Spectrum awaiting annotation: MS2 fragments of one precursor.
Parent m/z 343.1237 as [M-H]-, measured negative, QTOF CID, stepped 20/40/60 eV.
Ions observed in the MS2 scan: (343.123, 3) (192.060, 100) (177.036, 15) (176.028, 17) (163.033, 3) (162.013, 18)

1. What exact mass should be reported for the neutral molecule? 344.1307
2. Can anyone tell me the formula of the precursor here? C17H19N4O2S-
3. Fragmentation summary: 192.060 C9H10N3S-; 176.028 C8H6N3S-; 163.033 C8H7N2S-; 162.013 C7H4N3S-
4. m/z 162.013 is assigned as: C7H4N3S-
5. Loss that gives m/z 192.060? C8H9NO2
6. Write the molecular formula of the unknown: C17H20N4O2S
7. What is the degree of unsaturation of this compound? 10
8. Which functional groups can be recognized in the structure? methoxy, pyridine, thiophene, pyrimidine
9. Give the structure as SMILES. CCc1cc2c(N(C)Cc3c[nH]c(C)c(OC)c3=O)ncnc2s1
